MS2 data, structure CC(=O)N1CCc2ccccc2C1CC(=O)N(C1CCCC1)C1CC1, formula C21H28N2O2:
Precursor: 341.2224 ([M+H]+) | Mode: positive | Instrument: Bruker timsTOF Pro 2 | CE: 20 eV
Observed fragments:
[132.082 6] | [174.092 100] | [216.103 68] | [341.222 8]
Collision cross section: 184.1
